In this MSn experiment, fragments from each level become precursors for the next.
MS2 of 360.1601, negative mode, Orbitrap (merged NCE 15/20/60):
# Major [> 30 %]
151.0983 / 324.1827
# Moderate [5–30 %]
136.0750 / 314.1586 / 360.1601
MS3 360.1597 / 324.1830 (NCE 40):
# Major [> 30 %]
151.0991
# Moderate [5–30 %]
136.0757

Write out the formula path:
C18H23ClN5O-, minus ClH gives C18H22N5O-
adduct	[M+Cl]-
formula	C18H23N5O
smiles	Cc1cc(NC(=O)NC2Cc3ccccc3C2C)c(N(C)C)nn1
